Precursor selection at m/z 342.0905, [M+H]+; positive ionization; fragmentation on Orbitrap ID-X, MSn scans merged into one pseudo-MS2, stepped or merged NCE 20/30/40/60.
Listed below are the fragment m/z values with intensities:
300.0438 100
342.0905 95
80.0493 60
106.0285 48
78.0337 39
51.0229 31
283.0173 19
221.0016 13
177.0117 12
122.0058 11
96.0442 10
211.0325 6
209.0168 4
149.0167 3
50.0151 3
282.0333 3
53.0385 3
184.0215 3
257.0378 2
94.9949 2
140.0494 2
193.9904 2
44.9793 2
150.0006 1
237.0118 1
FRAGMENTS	300.0438 C14H10N3O3S+, 106.0285 C6H4NO+, 80.0493 C5H6N+
FORMULA	C17H15N3O3S
RDBE	12
GROUPS	ester; amide; benzene ring; pyridine; thiazole
NAME	isopropyl 2-[(3-pyridinylcarbonyl)amino]-1,3-benzothiazole-6-carboxylate
SMILES	CC(C)OC(=O)c1ccc2nc(NC(=O)c3cccnc3)sc2c1
